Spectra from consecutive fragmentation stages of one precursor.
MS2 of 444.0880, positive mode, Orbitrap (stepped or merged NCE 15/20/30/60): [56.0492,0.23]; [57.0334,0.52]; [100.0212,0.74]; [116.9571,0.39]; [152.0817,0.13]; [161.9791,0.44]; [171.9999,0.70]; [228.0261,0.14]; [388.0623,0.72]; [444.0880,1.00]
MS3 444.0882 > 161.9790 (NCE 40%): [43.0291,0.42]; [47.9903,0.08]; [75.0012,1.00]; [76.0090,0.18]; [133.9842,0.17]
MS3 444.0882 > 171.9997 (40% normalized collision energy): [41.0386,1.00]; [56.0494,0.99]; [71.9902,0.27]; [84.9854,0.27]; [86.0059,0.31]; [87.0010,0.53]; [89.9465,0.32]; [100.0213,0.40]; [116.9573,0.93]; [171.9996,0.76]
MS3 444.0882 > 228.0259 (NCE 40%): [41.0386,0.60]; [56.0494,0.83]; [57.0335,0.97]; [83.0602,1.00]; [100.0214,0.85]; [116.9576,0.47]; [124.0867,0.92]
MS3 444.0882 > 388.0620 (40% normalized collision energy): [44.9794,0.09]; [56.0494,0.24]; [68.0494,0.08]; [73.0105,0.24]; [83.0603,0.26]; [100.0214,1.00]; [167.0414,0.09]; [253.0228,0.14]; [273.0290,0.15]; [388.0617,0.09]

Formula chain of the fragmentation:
C16H17F3N7OS2+ -(C11H11F3N4O)-> C5H6N3S2+
C16H17F3N7OS2+ -(C8H7F3N4)-> C8H10N3OS2+
C16H17F3N7OS2+ -(C3H4O)-> C13H13F3N7S2+
ADDUCT	[M+H]+
FORMULA	C16H16F3N7OS2
SMILES	CCC(=O)N(c1nnc(Sc2nn3c(C(F)(F)F)nnc3c(C)c2C)s1)C1CC1
